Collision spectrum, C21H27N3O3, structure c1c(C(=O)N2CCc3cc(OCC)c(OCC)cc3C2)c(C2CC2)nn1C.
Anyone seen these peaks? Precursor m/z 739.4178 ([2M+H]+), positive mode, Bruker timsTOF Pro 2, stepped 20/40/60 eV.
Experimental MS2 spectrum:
m/e | 370.2136 | 149.0716 | 151.0875 | 121.0762
Relative | 1.000 | 0.431 | 0.183 | 0.033
ann | C21H28N3O3+ | C8H9N2O+ | C8H11N2O+ | C7H9N2+
CCS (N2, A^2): 274.4
